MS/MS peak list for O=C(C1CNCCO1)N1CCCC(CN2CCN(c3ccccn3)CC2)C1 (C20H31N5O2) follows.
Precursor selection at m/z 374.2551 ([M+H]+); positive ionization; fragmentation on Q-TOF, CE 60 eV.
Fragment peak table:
78.0345 24 C5H4N+
86.0595 17 C4H8NO+
110.0600 11 C6H8NO+
120.0453 13 C7H6NO+
121.0766 100 C7H9N2+
121.0891 14 C8H11N+
147.0926 36 C9H11N2+
166.0854 13 C9H12NO2+
Collision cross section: 192.9
